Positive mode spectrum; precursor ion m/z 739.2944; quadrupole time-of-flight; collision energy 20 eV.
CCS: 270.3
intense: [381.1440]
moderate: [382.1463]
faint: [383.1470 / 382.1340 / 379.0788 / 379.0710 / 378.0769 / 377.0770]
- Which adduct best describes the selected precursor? [2M+Na]+
- Exact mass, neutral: 358.1529
- Top-ranked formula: C19H22N2O5
